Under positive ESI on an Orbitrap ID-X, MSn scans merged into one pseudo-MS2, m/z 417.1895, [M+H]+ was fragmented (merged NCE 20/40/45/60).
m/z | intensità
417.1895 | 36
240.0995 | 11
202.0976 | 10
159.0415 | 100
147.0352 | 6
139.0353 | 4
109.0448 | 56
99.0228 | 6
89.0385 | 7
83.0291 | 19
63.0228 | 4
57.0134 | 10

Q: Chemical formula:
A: C22H23F3N4O
Q: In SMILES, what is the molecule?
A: Cn1nc(C2CCN(Cc3cccc(C(F)(F)F)c3)CC2)n(-c2ccccc2)c1=O
